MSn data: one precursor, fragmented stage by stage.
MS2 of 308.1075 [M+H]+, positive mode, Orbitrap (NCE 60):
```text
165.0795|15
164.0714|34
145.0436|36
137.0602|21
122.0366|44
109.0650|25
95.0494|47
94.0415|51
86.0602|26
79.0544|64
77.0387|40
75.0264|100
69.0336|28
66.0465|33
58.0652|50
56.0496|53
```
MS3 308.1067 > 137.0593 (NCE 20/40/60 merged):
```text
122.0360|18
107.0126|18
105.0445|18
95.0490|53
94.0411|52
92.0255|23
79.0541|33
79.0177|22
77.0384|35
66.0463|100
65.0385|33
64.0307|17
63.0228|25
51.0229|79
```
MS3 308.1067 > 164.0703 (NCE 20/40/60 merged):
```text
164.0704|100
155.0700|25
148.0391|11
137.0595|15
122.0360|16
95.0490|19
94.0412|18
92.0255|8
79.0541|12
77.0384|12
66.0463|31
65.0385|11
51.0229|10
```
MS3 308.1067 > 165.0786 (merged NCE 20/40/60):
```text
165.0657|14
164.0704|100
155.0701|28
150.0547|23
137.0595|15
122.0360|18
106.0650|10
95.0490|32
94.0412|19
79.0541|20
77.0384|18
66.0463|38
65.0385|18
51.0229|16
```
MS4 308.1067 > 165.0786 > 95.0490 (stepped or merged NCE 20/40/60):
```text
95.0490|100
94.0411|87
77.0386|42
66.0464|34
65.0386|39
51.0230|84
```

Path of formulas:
C14H18N3O3S+ -(C6H9N3OS)-> C8H9O2+
C14H18N3O3S+ -(C5H8N2OS)-> C9H10NO2+
C14H18N3O3S+ -(C5H7N2OS)-> C9H11NO2+ -(C3H4NO)-> C6H7O+
FORMULA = C14H17N3O3S
SMILES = COc1ccc(C=NNC2=NC(=O)C(C)(C)S2)cc1OC
